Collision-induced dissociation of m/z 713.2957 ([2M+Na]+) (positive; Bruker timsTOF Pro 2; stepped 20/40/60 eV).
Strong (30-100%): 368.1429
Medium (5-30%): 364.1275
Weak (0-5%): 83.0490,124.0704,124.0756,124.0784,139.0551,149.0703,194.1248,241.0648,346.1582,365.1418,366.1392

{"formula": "C13H18F3N7O", "precursor_ion": "C26H36F6N14NaO2+", "smiles": "Cc1n[nH]c(C)c1C1COCCN1Cc1nnnn1CC(F)(F)F", "name": "3-(3,5-dimethyl-1H-pyrazol-4-yl)-4-{[1-(2,2,2-trifluoroethyl)-1H-1,2,3,4-tetrazol-5-yl]methyl}morpholine"}
